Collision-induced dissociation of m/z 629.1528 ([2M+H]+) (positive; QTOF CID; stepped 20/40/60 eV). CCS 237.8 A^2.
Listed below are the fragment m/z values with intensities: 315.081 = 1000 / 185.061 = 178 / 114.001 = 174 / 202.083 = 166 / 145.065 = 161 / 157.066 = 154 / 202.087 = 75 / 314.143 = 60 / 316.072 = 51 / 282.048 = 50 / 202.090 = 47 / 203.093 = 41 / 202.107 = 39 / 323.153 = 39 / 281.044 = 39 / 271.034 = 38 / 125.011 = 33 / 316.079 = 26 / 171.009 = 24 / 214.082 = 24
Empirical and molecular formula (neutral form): C16H14N2O3S. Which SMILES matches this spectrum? O=C(COc1ccc2ccccc2c1)NCc1csc(=O)[nH]1.
